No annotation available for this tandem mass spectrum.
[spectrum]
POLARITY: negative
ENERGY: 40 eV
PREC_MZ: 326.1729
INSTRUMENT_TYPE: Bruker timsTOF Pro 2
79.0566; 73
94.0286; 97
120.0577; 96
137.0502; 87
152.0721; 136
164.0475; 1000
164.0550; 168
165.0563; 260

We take [M+HCOO]-, so the intact neutral weighs 326.1729 - 44.9982 = 281.1747 Da.
Of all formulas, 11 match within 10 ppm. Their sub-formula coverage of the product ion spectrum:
C11H24FN3O4 -1.4 ppm, 70%
C14H23N3O3 +2.7 ppm, 95%
C12H20FN7 -6.1 ppm, 91%
C8H24N7O2P +6.4 ppm, 74%
C14H26ClF2N +8.9 ppm, 75%
Fragment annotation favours C14H23N3O3, with a +2.7 ppm error and RDBE of 5.
With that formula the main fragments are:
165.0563 C9H9O3-, loss of C6H15N3O2
164.0475 C7H6N3O2-, loss of C8H18O3
152.0721 C8H10NO2-, loss of C7H14N2O3
120.0577 C6H6N3-, loss of C9H18O5
94.0286 C5H4NO-, loss of C10H20N2O4
79.0566 C6H7-, loss of C9H17N3O5
Suggested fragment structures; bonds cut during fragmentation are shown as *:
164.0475 *C(*)(O)CNC(=O)c1cnn(C)c1
152.0721 *C(=O)NCC1(O)CC(*)C1(C)C
Verdict: CCOC1CC(O)(CNC(=O)c2cnn(C)c2)C1(C)C (formula C14H23N3O3).
